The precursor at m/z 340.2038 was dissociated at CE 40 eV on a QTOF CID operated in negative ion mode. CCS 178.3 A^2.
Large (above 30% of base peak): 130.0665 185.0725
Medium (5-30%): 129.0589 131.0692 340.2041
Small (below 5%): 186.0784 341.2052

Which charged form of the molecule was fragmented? [M-H]-
Mass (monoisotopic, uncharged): 341.2103
Suggest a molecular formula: C20H27N3O2
Substructure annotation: urea; benzene ring; indole; piperidine
Propose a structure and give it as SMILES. C(=O)(NCCc1cccc2[nH]ccc12)N1CCC(C2CCCO2)CC1
